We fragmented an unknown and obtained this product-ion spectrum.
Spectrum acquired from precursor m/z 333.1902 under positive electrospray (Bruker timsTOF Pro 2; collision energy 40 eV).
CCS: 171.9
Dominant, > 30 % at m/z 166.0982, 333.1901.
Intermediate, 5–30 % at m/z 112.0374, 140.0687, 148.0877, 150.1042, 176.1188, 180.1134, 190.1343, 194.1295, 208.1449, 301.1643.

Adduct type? [M+H]+. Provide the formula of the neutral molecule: C15H23F3N4O. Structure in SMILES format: COCc1nc(C)cc(N2CCN(CC(F)(F)F)CC(C)C2)n1.
